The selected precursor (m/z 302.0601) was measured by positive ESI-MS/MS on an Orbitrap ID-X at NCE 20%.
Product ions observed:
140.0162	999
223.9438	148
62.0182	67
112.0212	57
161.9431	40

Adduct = [M+H]+
Candidate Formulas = C8H17Cl2N5OS (-0.9 ppm), C8H10F3N3O6 (+2.2 ppm), C14H11N3O3S (+2.4 ppm), C12H13F2N3S2 (+3.1 ppm), C11H10ClF2N5O (-4.6 ppm); 27 CHNOPSFCl formulas within 5 ppm
Formula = C14H11N3O3S
Smiles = c1nc(CCc2nc(-c3ccc4c(c3)OCO4)no2)cs1
